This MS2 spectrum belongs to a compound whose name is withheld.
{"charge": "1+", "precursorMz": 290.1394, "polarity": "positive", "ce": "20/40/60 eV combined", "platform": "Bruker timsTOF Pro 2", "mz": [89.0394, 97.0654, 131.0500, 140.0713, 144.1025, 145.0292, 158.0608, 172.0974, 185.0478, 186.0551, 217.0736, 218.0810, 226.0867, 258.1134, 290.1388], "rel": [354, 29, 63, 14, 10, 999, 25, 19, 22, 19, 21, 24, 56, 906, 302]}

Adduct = [M+H]+
Neutral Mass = 289.1314
Precursor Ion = C16H20NO4+
Fragments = 258.1134 C15H16NO3+, 226.0867 C14H12NO2+, 145.0292 C9H5O2+, 89.0394 C7H5+
Neutral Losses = CH4O (methanol) to 258.1134
Formula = C16H19NO4
Rdbe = 8
Groups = amide, methoxy, benzene ring, pyrrolidine, furan
Smiles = COCC1CC(OC)CN1C(=O)c1cc2ccccc2o1
